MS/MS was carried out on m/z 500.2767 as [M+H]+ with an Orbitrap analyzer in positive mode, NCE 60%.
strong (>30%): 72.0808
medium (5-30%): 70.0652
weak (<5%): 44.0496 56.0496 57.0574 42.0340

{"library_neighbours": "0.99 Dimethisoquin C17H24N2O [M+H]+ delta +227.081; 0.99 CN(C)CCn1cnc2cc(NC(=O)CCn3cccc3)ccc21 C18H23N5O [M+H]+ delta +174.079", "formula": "C28H33N7O2", "smiles": "C(=C)C(=O)Nc1cc(Nc2nccc(-c3cn(C)c4ccccc34)n2)c(OC)cc1N(C)CCN(C)C", "name": "osimertinib"}
